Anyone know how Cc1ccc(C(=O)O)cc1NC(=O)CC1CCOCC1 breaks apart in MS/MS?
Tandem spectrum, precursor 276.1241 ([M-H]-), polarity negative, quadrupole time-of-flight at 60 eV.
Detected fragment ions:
m_z = { 106.066, 112.076, 124.079, 142.085 };
abundance = { 315, 999, 104, 197 };
